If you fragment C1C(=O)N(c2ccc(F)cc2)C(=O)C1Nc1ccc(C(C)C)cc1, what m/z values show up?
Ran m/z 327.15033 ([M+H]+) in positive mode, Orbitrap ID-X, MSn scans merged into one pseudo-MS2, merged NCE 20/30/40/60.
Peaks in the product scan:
strong | 93.05710 [C6H7N+] 120.08058 [C8H10N+] 135.10390 [C9H13N+] 285.10370 [C16H14FN2O2+] 327.15010 [C19H20FN2O2+]
medium | 103.05412 [C8H7+] 104.04917 [C7H6N+] 146.05980 [C9H8NO+]
